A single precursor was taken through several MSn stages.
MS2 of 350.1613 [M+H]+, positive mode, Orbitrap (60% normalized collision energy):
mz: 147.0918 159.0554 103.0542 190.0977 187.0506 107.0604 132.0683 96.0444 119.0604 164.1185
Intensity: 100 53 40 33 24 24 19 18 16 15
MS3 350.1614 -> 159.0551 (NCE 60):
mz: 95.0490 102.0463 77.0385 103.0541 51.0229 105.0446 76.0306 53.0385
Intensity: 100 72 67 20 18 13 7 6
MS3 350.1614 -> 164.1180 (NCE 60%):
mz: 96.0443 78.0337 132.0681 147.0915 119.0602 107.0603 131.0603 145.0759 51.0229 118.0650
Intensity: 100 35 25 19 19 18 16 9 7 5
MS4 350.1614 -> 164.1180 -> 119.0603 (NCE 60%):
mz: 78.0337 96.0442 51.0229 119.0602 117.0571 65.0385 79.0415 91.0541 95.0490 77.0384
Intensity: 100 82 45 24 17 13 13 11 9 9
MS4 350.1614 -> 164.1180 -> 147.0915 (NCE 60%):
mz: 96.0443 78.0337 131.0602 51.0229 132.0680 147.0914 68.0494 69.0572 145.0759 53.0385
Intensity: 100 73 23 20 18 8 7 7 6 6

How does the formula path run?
C19H20N5O2+ -(C10H13N3O)-> C9H7N2O+
C19H20N5O2+ -(C10H6N2O2)-> C9H14N3+ -(C2H7N)-> C7H7N2+
C19H20N5O2+ -(C10H6N2O2)-> C9H14N3+ -(H3N)-> C9H11N2+
FORMULA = C19H19N5O2
SMILES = O=C(Cc1n[nH]c(=O)c2ccccc12)NC1CCN(c2ccccn2)C1
